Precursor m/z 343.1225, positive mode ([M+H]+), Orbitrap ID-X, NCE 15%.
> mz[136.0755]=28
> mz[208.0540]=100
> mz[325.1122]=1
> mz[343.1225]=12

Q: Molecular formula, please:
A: C17H18N4O2S
Q: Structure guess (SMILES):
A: c1(NC(=O)CCCn2cccc2)nc2ccc(NC(C)=O)cc2s1
